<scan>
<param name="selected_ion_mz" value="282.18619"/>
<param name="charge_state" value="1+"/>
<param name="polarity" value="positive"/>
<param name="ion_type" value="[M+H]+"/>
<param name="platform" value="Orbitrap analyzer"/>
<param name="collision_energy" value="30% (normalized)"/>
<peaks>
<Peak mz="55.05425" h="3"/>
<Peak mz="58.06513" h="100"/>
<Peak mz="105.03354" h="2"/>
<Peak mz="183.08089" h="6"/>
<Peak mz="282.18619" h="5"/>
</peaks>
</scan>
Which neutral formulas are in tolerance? C11H25ClFN5 (+2.4 ppm), C19H23NO (+3.4 ppm), C9H21F2N7O (+4.8 ppm); 6 CHNOPSFCl formulas within 5 ppm. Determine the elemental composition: C19H23NO. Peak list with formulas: 183.08089 C13H11O+; 58.06513 C3H8N+; 55.05425 C4H7+. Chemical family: Benzene and substituted derivatives / Diphenylmethanes. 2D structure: c1(C2(c3ccccc3)OCCC2CN(C)C)ccccc1. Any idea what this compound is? Blarcamesine.
